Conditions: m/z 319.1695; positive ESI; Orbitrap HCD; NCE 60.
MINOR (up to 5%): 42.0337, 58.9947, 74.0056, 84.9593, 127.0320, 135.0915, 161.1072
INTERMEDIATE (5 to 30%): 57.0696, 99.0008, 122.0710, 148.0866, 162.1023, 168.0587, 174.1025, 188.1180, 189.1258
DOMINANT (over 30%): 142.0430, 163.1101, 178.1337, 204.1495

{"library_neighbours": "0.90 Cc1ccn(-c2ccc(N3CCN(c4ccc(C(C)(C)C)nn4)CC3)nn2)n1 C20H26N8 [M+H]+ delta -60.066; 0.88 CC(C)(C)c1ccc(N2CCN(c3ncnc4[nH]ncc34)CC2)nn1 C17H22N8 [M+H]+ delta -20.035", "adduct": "[M+H]+", "formula": "C15H22N6S", "diagnostic_ions": "57.0696 = butyl cation", "groups": "piperazine", "smiles": "Cc1nnc(N2CCN(c3ccc(C(C)(C)C)nn3)CC2)s1"}
